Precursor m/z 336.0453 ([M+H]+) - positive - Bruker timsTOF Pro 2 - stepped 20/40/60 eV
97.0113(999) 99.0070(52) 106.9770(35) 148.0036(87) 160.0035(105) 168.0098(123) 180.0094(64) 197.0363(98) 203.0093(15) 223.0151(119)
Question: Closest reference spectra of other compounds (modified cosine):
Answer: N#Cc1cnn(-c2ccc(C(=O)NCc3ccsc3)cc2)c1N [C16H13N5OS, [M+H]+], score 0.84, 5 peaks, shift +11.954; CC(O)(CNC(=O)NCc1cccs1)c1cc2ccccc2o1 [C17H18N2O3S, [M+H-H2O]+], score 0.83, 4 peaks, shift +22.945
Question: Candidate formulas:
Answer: C12H12F3N3OS2 (+1.9 ppm), C12H12F2NO6P (+3.0 ppm), C11H8F3N3O6 (+4.5 ppm), C8H19Cl2N5OS2 (-8.3 ppm); 96 CHNOPSFCl formulas within 10 ppm
Question: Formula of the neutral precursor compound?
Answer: C12H12F3N3OS2
Question: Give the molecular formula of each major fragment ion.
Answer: 223.0151 C7H6F3N2OS+, 197.0363 C6H8F3N2S+, 180.0094 C6H5F3NS+, 168.0098 C5H5F3NS+
Question: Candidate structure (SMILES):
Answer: O=C(NCCc1nc(C(F)(F)F)cs1)NCc1cccs1
Question: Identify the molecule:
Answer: 1-[(thiophen-2-yl)methyl]-3-{2-[4-(trifluoromethyl)-1,3-thiazol-2-yl]ethyl}urea
